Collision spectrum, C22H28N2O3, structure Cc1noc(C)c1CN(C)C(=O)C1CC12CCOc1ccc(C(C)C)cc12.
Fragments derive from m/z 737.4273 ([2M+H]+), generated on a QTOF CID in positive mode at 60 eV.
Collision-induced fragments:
mz,intensity
229.121,32
187.075,100
68.050,63
